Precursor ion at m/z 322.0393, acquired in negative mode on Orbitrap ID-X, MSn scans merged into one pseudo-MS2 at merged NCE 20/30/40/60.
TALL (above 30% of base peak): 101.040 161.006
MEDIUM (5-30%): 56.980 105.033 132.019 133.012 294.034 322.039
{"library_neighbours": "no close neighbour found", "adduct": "[M-H]-", "formula": "C15H9N5O2S", "fragments": "161.006 C9H5OS-, 133.012 C8H5S-", "smiles": "O=C(Nc1cccn2nnnc12)c1cc2ccccc2c(=O)s1"}
